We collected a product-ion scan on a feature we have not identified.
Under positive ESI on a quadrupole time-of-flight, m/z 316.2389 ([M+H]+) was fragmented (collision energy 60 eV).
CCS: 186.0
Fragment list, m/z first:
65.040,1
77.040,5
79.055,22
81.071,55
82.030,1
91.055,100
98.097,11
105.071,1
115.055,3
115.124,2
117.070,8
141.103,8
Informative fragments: 91.055 = benzyl/tropylium, 77.040 = phenyl. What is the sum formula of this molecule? C19H29N3O. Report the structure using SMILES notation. NC1CCCC(NC(=O)NC2CCCC(c3ccccc3)C2)C1.
